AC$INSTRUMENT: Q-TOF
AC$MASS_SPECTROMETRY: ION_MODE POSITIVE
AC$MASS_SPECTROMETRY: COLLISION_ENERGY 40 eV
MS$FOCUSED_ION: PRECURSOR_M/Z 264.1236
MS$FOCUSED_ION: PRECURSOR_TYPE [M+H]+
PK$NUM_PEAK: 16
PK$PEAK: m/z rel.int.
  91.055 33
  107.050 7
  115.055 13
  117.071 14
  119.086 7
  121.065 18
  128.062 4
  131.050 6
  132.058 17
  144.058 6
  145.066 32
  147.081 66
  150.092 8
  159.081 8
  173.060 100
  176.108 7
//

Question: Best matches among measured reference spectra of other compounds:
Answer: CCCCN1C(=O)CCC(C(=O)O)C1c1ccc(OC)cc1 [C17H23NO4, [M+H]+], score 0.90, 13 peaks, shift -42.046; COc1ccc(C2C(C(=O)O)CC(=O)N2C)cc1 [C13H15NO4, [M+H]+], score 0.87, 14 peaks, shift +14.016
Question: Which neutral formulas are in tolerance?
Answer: C14H17NO4 (+2.1 ppm), C12H19F2NOS (+3.0 ppm), C5H16F3N7S (+8.8 ppm); 15 CHNOPSFCl formulas within 10 ppm
Question: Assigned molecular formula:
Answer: C14H17NO4
Question: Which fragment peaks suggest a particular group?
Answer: 91.055 = benzyl/tropylium
Question: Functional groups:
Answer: carboxylic acid, lactam, methoxy, benzene ring
Question: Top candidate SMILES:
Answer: COc1ccc(C2C(C(=O)O)CCC(=O)N2C)cc1
